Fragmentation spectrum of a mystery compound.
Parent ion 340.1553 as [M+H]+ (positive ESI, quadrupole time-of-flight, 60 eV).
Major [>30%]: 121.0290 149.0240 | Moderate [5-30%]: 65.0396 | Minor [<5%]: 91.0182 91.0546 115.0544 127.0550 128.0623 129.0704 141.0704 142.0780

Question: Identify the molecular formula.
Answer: C20H21NO4
Question: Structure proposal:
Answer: O=C(c1ccc2c(c1)OCO2)N1CCC(c2ccccc2CO)CC1
